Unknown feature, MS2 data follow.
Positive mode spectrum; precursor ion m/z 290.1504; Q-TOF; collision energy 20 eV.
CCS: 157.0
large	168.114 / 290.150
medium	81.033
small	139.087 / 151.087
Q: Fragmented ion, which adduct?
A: [M+H]+
Q: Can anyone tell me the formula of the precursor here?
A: C15H20N3O3+
Q: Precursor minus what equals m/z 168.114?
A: C7H6O2
Q: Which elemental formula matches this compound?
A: C15H19N3O3
Q: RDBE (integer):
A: 8
Q: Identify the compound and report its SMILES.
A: Cc1noc(C2CCCN(C(=O)CCc3ccco3)C2)n1
